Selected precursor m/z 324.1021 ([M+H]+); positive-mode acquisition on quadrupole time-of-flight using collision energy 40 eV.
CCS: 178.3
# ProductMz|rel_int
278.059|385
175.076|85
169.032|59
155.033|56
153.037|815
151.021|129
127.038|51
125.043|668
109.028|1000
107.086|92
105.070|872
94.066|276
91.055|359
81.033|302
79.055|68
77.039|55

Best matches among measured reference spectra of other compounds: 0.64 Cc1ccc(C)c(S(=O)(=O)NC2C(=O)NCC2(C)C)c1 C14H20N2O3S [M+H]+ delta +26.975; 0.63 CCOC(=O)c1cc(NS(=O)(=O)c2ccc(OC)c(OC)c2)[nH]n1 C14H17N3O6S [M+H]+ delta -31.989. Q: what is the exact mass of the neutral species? 323.0940. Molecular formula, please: C14H17N3O4S. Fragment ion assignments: 278.059 C12H12N3O3S+, 169.032 C8H9O2S+, 153.037 C8H9OS+, 151.021 C8H7OS+, 125.043 C7H9S+, 107.086 C8H11+, 105.070 C8H9+, 91.055 C7H7+. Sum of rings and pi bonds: 8. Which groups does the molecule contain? ester; sulfonamide; benzene ring; pyrazole. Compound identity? ethyl 5-(2,5-dimethylbenzenesulfonamido)-1H-pyrazole-3-carboxylate. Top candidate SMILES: CCOC(=O)c1cc(NS(=O)(=O)c2cc(C)ccc2C)[nH]n1.
